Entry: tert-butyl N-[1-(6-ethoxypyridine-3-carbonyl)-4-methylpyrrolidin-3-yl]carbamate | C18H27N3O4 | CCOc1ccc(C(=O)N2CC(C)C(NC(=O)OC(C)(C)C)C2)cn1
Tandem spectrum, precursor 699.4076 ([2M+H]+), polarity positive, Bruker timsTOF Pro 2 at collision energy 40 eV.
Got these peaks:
SMALL, below 5% | 293.081
MEDIUM, 5-30% | 250.158, 150.054, 127.089
LARGE, above 30% of base peak | 294.146
